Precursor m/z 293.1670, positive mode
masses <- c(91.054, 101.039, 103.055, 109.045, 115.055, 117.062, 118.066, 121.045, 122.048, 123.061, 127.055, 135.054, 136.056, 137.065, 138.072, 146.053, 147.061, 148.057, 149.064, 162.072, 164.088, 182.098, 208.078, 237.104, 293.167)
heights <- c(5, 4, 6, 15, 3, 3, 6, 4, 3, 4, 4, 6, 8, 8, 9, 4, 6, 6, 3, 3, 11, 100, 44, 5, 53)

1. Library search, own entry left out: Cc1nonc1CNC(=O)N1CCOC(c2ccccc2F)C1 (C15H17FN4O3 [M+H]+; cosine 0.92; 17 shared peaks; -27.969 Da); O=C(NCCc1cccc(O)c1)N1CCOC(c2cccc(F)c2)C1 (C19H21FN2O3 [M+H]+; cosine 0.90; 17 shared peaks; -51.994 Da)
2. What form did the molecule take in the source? [M+H]+
3. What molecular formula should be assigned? C16H21FN2O2
4. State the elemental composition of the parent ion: C16H22FN2O2+
5. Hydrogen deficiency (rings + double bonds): 7
6. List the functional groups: urea; benzene ring; morpholine; aryl fluoride
7. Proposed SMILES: O=C(NCCC1CC1)N1CCOC(c2cccc(F)c2)C1
8. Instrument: Bruker timsTOF Pro 2
9. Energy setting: 20/40/60 eV combined
10. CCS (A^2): 170.9
